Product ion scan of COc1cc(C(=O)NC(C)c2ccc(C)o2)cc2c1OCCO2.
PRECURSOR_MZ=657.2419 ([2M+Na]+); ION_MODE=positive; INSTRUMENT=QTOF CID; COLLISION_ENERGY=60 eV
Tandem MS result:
ProductMz  height [%]  label
81.072  10  C6H9+
91.054  2  C7H7+
109.064  22  C7H9O+
198.076  2
232.057  27  C10H11NNaO4+
340.116  100  C17H19NNaO5+
CCS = 239.5
